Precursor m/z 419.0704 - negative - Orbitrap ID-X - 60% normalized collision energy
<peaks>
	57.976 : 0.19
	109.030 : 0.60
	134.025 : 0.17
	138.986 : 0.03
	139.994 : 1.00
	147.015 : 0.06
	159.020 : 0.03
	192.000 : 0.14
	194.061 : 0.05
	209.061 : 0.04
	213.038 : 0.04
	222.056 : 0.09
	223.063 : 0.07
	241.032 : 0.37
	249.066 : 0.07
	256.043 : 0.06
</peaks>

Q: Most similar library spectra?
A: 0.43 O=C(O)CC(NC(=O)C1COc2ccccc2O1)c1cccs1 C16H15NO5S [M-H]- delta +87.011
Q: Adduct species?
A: [M-H]-
Q: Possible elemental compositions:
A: C19H20ClF3O3S (+0.7 ppm), C22H16N2O5S (-0.8 ppm), C17H15Cl2FN8 (-1.0 ppm), C11H18F6N2O6S (-3.1 ppm); 147 CHNOPSFCl formulas within 5 ppm
Q: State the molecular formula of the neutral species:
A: C22H16N2O5S
Q: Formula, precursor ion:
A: C22H15N2O5S-
Q: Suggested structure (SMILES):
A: O=C(Nc1nc(-c2ccc(O)c(O)c2)c(-c2ccccc2)s1)c1ccc(O)c(O)c1
Q: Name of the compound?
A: COH29
